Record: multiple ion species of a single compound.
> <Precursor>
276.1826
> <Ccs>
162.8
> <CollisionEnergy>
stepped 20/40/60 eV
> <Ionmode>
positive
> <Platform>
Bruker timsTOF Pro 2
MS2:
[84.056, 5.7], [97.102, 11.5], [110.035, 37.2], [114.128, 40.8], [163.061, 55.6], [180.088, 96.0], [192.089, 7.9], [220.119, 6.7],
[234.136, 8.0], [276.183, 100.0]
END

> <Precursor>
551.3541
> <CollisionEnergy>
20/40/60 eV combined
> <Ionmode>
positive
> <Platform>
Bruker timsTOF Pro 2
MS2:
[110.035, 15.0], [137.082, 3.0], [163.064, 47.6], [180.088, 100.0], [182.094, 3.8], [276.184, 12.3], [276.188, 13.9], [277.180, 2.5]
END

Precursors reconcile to 275.1753 from 276.1826 as [M+H]+, 275.1734 from 551.3541 as [2M+H]+.
Q: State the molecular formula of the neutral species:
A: C14H21N5O
Q: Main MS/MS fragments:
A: from the [2M+H]+ precursor, 276.184 C14H22N5O+; 180.088 C7H10N5O+; 137.082 C6H9N4+; 110.035 C4H4N3O+
Q: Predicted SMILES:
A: C(C)(C)C(NC(=O)Nc1ccn(CCC#N)n1)C1CC1
